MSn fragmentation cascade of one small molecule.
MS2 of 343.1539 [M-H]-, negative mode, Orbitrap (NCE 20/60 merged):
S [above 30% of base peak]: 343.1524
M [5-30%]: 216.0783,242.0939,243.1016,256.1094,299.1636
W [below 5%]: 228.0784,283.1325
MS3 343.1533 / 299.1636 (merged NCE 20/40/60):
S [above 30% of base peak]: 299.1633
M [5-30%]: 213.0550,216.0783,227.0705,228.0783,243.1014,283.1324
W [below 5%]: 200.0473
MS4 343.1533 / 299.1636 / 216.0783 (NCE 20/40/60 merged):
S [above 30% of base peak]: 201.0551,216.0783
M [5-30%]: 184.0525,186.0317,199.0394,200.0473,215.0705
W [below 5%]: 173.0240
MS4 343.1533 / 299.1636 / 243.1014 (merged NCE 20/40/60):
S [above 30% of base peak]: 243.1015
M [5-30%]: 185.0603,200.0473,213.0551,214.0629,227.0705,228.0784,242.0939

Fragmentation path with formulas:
C20H23O5-, minus CO2 gives C19H23O3-, minus C6H11 gives C13H12O3-
C20H23O5-, minus CO2 gives C19H23O3-, minus C4H8 gives C15H15O3-
1. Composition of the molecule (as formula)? C20H24O5
2. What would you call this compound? Galdosol
3. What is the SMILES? CC(C)c1cc2c(c(O)c1O)C13CCCC(C)(C)C1C(OC3=O)C2=O
4. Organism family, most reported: Lamiaceae
